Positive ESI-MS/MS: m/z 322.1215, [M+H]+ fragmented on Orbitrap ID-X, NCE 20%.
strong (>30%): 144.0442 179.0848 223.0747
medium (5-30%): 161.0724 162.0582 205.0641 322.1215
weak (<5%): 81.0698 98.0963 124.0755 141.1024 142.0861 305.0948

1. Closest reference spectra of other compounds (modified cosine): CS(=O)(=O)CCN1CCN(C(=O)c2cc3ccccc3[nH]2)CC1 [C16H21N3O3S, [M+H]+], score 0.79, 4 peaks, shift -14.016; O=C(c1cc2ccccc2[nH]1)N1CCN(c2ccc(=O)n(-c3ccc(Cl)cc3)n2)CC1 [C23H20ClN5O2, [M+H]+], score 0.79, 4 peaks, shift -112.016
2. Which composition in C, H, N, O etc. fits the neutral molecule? C15H19N3O3S
3. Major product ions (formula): 205.0641 C7H13N2O3S+, 179.0848 C6H15N2O2S+, 162.0582 C6H12NO2S+, 144.0442 C9H6NO+, 98.0963 C6H12N+
4. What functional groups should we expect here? amide; sulfonamide; benzene ring; indole; piperidine
5. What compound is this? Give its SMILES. NS(=O)(=O)CC1CCCN(C(=O)c2cc3ccccc3[nH]2)C1
